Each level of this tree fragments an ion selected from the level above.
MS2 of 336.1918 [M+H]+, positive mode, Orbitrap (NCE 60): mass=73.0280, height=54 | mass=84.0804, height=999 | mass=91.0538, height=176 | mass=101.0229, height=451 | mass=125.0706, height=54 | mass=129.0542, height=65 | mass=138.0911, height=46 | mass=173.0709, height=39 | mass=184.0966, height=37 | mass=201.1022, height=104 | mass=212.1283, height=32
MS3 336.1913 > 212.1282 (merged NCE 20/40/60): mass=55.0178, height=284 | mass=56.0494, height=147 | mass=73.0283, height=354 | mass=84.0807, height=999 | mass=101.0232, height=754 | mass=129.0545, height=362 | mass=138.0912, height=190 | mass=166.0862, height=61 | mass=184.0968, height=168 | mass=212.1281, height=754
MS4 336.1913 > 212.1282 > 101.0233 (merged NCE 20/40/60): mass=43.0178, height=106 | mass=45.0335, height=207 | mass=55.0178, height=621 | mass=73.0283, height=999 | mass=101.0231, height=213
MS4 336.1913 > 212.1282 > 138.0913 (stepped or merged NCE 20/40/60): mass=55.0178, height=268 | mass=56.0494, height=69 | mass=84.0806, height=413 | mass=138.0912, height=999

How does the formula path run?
C17H26N3O4+ -(C6H8N2O)-> C11H18NO3+ -(C7H13N)-> C4H5O3+
C17H26N3O4+ -(C6H8N2O)-> C11H18NO3+ -(C3H6O2)-> C8H12NO+
FORMULA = C17H25N3O4
SMILES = CCOC(=O)CCC(=O)N1CCCC(Oc2nc(C)cc(C)n2)C1
